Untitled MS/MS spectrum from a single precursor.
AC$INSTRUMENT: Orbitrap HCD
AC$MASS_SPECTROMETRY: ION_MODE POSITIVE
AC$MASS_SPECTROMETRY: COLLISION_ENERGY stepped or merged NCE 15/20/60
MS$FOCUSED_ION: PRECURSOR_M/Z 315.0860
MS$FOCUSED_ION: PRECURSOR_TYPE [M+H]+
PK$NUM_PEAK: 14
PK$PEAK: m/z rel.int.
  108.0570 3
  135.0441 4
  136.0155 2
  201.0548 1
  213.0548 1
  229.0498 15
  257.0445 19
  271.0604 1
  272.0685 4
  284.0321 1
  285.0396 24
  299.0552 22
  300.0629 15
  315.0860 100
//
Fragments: 299.0552 C16H11O6+, 285.0396 C15H9O6+, 257.0445 C14H9O5+
Formula: C17H14O6
Rdbe: 11
Class: Phenylpropanoids and polyketides > Flavonoids
Np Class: Shikimates and Phenylpropanoids / Flavonoids
Smiles: c1(-c2oc3cc(O)cc(O)c3c(=O)c2OC)ccc(OC)cc1
Name: Ermanin
